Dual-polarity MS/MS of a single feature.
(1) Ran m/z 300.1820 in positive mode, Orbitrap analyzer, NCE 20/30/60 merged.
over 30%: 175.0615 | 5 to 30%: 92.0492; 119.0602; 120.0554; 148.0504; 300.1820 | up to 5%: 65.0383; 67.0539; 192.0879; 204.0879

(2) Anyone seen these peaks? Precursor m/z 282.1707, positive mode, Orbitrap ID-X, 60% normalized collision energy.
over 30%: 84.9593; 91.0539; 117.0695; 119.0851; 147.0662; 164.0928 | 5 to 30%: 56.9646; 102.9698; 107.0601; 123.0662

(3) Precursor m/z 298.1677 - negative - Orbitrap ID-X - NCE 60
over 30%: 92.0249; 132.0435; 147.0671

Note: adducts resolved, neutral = 299.1747 from 300.1820 as [M+H]+, 299.1740 from 282.1707 as [M+H-H2O]+, 299.1750 from 298.1677 as [M-H]-.
- Deduce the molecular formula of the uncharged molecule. C16H21N5O
- Formula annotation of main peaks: from the [M-H]- precursor, 147.0671 C7H7N4-; 132.0435 C6H4N4-; 92.0249 C4H2N3-
- Proposed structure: Cn1ccc(-c2[nH]ncc2C(=O)NC2CC23CCCCC3)n1
